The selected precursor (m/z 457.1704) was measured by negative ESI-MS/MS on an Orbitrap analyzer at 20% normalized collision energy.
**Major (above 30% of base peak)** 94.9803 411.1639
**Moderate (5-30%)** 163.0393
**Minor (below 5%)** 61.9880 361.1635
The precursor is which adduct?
[M+HCOO]-
Calculate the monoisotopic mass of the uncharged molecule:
412.1733
Candidate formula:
C20H28O9
Main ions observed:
411.1639 C20H27O9-, 361.1635 C20H25O6-, 163.0393 C9H7O3-
What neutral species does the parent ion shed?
CH2O2 (formic acid from the adduct) to 411.1639
Which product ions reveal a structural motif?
163.0393 = coumarate
Natural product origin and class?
Shikimates and Phenylpropanoids > Phenylpropanoids (C6-C3) > Cinnamic acids and derivatives
Assigned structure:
C(O)C1OC(OC(C)CC(C)OC(=O)C=Cc2ccc(O)cc2)C(O)C(O)C1O
Which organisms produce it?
Vaccinium myrtillus
